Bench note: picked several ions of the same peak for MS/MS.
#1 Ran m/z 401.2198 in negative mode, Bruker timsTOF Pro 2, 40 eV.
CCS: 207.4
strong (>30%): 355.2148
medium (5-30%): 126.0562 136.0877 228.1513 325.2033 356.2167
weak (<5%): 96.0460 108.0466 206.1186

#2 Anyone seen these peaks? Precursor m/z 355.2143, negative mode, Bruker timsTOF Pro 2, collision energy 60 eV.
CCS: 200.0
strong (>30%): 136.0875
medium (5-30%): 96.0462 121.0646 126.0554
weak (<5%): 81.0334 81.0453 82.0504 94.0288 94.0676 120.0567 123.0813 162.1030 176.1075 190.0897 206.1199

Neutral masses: 356.2216 from 401.2198 as [M+HCOO]-, 356.2216 from 355.2143 as [M-H]-.
1. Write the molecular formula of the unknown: C20H28N4O2
2. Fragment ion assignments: from the [M-H]- precursor, 176.1075 C11H14NO-; 136.0875 C7H10N3-; 126.0554 C6H8NO2-; 121.0646 C8H9O-; 96.0462 C5H6NO-
3. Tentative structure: CCc1nc(C)cc(N2CCC3(NC(=O)C4C5COCC54)CCCC23)n1
